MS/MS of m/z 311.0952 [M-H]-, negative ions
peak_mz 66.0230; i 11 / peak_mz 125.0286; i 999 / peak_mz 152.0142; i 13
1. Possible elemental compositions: C16H13FN4O2 (+0.7 ppm), C10H18ClF5N2O (-1.0 ppm), C14H18FN2O3P (-4.6 ppm), C12H19ClF2N2O3 (-8.8 ppm); 49 CHNOPSFCl formulas within 10 ppm
2. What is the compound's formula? C16H13FN4O2
3. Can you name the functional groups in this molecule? amide, benzene ring, pyridine, imidazole, aryl fluoride
4. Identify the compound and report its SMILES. O=C(Nc1ccc(OCc2ccccn2)c(F)c1)c1cnc[nH]1
5. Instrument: Bruker timsTOF Pro 2
6. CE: 60 eV
7. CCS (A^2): 179.3
